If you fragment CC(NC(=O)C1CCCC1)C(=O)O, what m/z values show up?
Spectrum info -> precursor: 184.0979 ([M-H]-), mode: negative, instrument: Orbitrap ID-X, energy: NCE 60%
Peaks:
ABUNDANT (30-100%) | 88.0399
LESS ABUNDANT (5-30%) | 41.9981, 112.0762
